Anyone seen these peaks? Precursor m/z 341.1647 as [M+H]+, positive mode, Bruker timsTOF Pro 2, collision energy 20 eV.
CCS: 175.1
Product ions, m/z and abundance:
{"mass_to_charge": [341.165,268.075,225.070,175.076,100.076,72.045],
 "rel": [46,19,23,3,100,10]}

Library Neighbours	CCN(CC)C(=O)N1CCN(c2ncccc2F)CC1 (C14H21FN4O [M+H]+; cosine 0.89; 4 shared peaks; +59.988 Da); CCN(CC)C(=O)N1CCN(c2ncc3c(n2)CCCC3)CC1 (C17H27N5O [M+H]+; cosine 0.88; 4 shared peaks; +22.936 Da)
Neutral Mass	340.1569
Candidate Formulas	C16H30Cl2O3 (+0.7 ppm), C15H24N4O3S (+1.5 ppm), C14H27Cl2FN4 (-6.6 ppm), C10H22F2N8OS (-9.1 ppm); 46 CHNOPSFCl formulas within 10 ppm
Formula	C15H24N4O3S
Smiles	CCN(CC)C(=O)N1CCN(c2ccccc2S(N)(=O)=O)CC1
